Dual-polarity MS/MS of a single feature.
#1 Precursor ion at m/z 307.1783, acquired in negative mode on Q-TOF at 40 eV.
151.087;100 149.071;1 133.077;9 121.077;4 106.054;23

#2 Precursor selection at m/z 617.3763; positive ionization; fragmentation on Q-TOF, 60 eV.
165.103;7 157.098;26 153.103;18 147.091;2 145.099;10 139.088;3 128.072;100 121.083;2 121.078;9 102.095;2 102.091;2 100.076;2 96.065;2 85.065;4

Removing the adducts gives 308.1856 from 307.1783 as [M-H]-; 308.1845 from 617.3763 as [2M+H]+.
1. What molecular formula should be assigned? C15H24N4O3
2. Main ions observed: from the [M-H]- precursor, 151.087 C8H11N2O-, 133.077 C8H9N2-, 121.077 C7H9N2-, 106.054 C6H6N2-
3. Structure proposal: O=C(NCC1CCCOC1c1cn[nH]c1)N1CCCC1CO
